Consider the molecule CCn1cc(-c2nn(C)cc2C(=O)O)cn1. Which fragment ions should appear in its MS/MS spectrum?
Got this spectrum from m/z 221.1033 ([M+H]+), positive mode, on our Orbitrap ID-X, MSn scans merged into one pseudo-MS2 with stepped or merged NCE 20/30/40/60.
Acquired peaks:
mz,intensity,formula
221.1031,410,C10H13N4O2+
203.0927,999,C10H11N4O+
185.0821,200,C10H9N4+
175.0615,798,C8H7N4O+
173.0822,104,C9H9N4+
162.0662,58,
148.0504,310,
134.0713,79,
132.0556,48,C7H6N3+
130.0650,76,
121.0396,40,
120.0555,187,
116.0494,43,
105.0447,64,
93.0447,51,C5H5N2+
89.0385,60,
65.0385,54,
56.0494,35,
52.0181,38,C3H2N+
42.0338,85,
